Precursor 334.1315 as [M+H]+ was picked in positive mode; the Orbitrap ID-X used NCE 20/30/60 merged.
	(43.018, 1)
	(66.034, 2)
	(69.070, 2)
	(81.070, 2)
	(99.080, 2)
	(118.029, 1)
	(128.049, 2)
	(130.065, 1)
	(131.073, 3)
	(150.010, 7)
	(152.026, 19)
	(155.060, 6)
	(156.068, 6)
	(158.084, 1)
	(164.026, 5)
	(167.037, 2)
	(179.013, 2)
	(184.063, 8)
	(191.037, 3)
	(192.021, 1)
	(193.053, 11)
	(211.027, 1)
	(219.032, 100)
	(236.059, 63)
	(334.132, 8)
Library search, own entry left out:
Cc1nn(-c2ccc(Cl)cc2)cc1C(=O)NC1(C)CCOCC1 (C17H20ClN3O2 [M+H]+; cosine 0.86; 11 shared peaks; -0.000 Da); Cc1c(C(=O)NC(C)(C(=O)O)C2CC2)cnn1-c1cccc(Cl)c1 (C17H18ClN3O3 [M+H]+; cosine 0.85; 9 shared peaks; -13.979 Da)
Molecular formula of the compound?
C17H20ClN3O2
Structural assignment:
Cc1c(C(=O)NC2(C)CCOCC2)cnn1-c1ccccc1Cl
